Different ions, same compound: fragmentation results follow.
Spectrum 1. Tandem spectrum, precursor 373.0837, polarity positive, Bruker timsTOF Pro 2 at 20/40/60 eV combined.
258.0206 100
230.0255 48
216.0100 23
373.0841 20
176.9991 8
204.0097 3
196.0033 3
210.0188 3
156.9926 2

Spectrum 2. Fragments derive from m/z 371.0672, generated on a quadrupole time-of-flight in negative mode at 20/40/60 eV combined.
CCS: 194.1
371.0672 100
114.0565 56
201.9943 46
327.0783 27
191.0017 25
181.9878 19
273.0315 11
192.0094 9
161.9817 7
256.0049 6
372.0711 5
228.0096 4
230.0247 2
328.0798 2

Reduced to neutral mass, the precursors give 372.0764 from 373.0837 as [M+H]+; 372.0745 from 371.0672 as [M-H]-.
FORMULA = C16H15F3N2O3S
FRAGMENTS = from the [M-H]- precursor, 327.0783 C15H14F3N2OS-, 273.0315 C11H8F3N2OS-, 201.9943 C8H3F3NS-, 181.9878 C8H2F2NS-, 114.0565 C5H8NO2-
SMILES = O=C(O)C1CCN(C(=O)CCc2nc3cc(C(F)(F)F)ccc3s2)C1
